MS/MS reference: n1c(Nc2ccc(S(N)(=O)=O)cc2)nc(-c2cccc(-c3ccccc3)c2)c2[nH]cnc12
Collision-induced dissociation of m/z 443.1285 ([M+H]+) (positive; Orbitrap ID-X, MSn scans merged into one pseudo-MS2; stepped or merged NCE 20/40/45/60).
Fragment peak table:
strong (>30%): 362.1400 443.1284 378.1353
medium (5-30%): 93.0572 244.0871 350.1402
weak (<5%): 271.0981 184.0745 159.0665 217.0762 92.0494 204.0810 65.0385 289.1089 165.0699 156.0556
